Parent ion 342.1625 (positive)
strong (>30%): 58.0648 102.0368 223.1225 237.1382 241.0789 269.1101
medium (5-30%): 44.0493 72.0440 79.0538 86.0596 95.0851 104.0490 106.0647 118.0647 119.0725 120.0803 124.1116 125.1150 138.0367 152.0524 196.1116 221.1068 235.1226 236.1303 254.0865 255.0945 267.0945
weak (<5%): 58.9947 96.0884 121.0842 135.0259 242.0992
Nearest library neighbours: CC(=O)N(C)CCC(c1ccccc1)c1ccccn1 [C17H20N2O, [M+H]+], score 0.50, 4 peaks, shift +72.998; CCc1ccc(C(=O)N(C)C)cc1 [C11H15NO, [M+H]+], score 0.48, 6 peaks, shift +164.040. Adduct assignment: [M+H]+. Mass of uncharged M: 341.1562. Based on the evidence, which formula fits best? C19H23N3OS. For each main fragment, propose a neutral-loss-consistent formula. 269.1101 C16H17N2S+, 241.0789 C14H13N2S+, 223.1225 C15H15N2+. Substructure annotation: amide; thioether; benzene ring; pyrimidine. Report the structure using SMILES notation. Cc1cccc(-c2nc3c(c(SCC(=O)N(C)C)n2)CCCC3)c1. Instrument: Orbitrap ID-X. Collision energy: NCE 60.
